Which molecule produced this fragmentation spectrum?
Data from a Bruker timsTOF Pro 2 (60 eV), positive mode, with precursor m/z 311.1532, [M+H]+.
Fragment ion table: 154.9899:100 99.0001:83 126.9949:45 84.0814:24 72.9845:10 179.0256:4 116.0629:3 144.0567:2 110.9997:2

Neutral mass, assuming [M+H]+: 311.1532 - 1.0073 = 310.1459 Da.
30 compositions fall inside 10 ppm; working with C16H23ClN2O2 (+3.6 ppm; RDBE 6).
Explained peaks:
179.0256 C10H8ClO+, loss of C6H16N2O
154.9899 C7H4ClO2+, loss of C9H20N2
126.9949 C6H4ClO+, loss of C10H20N2O
99.0001 C5H4Cl+, loss of C11H20N2O2
84.0814 C5H10N+, loss of C11H14ClNO2; tetrahydropyridinium (piperidine type)
Rough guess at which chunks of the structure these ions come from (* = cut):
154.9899 *Oc1ccc(Cl)cc1C(*)=O
126.9949 *Oc1ccc(Cl)cc1*
Pretty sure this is CNC1CCCN(C(=O)c2cc(Cl)ccc2OC(C)C)C1 - formula checks out as C16H23ClN2O2.
Closely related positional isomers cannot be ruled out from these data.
